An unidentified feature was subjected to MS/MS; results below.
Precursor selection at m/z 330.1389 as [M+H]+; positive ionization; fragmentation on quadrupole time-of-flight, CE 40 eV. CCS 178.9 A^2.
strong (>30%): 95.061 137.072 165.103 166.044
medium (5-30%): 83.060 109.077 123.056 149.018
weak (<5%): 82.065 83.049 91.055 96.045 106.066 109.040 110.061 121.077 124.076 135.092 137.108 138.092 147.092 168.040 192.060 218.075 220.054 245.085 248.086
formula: C16H19N5OS
smiles: Cc1cc2c(NC3CCCOC3c3cnn(C)c3)ncnc2s1
